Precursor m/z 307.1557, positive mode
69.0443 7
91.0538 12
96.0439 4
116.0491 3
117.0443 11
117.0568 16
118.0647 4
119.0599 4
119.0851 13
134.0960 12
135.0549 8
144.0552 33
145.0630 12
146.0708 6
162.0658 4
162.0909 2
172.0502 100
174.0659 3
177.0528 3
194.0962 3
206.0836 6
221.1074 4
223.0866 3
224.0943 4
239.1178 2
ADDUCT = [M+H]+
FORMULA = C18H18N4O
FRAGMENTS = 172.0502 C9H6N3O+, 144.0552 C8H6N3+, 117.0568 C8H7N+
SMILES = c1(C(=O)Nc2c(C)cc(C)cc2C)ccc(-n2cccn2)nc1
INSTRUMENT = Orbitrap ID-X
COLLISION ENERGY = NCE 60
